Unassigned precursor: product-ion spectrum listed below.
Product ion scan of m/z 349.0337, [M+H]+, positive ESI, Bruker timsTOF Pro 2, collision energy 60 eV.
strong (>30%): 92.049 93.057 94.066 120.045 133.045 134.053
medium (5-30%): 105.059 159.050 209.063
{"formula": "C16H14BrFN2O", "name": "N-[(1R,2S)-2-(4-bromo-3-fluorophenyl)cyclopropyl]-2-(pyridin-4-yl)acetamide", "smiles": "c1cnccc1CC(=O)NC1CC1c1ccc(Br)c(F)c1"}
